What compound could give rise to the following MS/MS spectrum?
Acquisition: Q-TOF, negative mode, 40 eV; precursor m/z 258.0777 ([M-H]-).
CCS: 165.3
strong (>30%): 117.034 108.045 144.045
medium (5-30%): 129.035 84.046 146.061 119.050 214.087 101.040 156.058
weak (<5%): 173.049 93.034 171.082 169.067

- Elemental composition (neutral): C14H13NO4
- Compound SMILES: O=C(O)C1(C(=O)NCc2cc3ccccc3o2)CC1
- Annotated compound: 1-{[(1-benzofuran-2-yl)methyl]carbamoyl}cyclopropane-1-carboxylic acid
